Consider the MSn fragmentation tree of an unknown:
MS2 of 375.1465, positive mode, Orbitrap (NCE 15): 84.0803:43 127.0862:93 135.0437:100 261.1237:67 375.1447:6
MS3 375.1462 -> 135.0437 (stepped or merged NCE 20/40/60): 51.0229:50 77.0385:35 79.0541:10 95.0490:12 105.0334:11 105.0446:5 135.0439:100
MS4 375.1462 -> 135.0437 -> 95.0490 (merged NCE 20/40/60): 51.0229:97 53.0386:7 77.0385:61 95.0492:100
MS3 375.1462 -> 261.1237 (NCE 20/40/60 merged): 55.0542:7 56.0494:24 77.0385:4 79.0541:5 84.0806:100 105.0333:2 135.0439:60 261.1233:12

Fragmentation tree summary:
C18H20FN4O4+ -(C10H13FN4O2)-> C8H7O2+ -(C2O)-> C6H7O+
C18H20FN4O4+ -(C4H3FN2O)-> C14H17N2O3+
1. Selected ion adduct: [M+H]+
2. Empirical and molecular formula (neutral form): C18H19FN4O4
3. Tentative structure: O=C(NCc1ccc2c(c1)OCO2)N1CCCC(Oc2ncc(F)cn2)C1
